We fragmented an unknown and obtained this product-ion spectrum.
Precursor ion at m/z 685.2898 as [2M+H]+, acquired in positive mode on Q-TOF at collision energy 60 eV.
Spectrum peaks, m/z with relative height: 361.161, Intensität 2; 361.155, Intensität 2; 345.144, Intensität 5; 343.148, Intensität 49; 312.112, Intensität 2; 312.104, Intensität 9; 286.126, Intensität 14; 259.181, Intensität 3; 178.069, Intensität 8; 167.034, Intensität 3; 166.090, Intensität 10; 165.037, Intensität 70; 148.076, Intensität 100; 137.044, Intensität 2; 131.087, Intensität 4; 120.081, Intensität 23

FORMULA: C19H22N2O2S
GROUPS: amide, benzene ring, thiophene
SMILES: N(C)C(=O)c1ccc(CN(C)C(=O)c2cc3c(s2)CCCC3)cc1
